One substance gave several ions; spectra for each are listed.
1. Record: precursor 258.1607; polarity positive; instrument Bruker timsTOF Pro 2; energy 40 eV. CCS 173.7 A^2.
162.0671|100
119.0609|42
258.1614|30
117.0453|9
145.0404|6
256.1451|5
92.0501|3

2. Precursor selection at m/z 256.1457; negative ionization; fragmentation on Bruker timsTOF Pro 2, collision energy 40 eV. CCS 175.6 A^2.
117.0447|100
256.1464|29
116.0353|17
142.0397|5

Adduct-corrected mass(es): 257.1534 from 258.1607 as [M+H]+, 257.1530 from 256.1457 as [M-H]-.
FORMULA: C15H19N3O
FRAGMENTS: from the [M-H]- precursor, 142.0397 C8H4N3-, 117.0447 C7H5N2-, 116.0353 C7H4N2-
SMILES: c1nc2cc(C(=O)NC3CCCCC3C)ccc2[nH]1
